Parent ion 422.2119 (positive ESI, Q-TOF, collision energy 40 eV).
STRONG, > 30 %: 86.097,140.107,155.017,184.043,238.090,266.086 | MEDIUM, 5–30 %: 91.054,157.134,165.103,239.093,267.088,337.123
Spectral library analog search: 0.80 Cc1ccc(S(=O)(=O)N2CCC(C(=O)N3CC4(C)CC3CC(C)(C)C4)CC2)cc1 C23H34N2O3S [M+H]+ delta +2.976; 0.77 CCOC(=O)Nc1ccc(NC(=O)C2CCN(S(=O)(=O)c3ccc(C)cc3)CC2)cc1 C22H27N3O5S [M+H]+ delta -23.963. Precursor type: [M+H]+. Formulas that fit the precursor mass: C17H30F2N5O3P (-1.9 ppm), C21H31N3O4S (+2.6 ppm), C18H35N3O4S2 (-5.4 ppm), C19H31N7S2 (-8.6 ppm), C23H32FNO3S (-9.7 ppm); 104 CHNOPSFCl formulas within 10 ppm. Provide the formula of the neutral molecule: C21H31N3O4S. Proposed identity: 1-(4-methylbenzenesulfonyl)-N-[3-oxo-3-(piperidin-1-yl)propyl]piperidine-4-carboxamide. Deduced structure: Cc1ccc(S(=O)(=O)N2CCC(C(=O)NCCC(=O)N3CCCCC3)CC2)cc1.
